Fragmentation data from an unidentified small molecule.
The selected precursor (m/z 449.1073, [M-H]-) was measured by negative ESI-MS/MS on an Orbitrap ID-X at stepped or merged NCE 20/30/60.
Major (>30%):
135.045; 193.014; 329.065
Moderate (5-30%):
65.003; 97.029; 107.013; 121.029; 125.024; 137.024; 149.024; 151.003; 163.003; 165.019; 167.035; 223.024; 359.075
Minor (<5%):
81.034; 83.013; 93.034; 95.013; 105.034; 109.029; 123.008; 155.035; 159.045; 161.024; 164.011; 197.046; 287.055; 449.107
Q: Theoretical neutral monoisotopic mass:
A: 450.1162
Q: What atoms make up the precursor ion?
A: C21H21O11-
Q: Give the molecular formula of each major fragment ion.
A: 329.065 C17H13O7-, 223.024 C10H7O6-, 193.014 C9H5O5-, 135.045 C8H7O2-, 125.024 C6H5O3-
Q: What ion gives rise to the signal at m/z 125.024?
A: C6H5O3-
Q: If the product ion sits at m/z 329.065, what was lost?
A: C4H8O4
Q: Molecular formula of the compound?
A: C21H22O11
Q: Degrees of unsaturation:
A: 11
Q: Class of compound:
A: Flavonoid glycosides
Q: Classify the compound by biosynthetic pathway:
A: Shikimates and Phenylpropanoids / Flavonoids / Flavanones
Q: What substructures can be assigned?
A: ketone; phenol; alcohol; benzene ring
Q: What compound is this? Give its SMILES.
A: O1C(CO)C(O)C(O)C(O)C1c1c(O)cc2c(c1O)C(=O)CC(c1ccc(O)c(O)c1)O2
Q: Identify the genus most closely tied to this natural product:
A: Aspalathus
